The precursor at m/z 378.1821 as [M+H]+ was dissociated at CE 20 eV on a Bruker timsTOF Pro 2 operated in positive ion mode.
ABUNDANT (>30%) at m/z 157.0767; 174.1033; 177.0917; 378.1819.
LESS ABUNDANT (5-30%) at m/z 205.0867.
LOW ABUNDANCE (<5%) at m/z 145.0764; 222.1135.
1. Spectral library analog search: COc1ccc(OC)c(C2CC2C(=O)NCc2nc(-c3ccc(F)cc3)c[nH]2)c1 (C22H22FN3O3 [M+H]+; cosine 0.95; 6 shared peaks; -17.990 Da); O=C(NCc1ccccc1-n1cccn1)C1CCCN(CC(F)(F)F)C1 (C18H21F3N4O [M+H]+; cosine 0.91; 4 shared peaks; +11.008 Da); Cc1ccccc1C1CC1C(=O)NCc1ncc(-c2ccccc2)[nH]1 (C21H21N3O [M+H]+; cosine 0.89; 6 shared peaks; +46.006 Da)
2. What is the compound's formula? C22H23N3O3
3. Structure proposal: C1C(C(=O)NCc2ncc(-c3ccccc3)[nH]2)C1c1cc(OC)ccc1OC
4. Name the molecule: 2-(2,5-dimethoxyphenyl)-N-[(5-phenyl-1H-imidazol-2-yl)methyl]cyclopropane-1-carboxamide
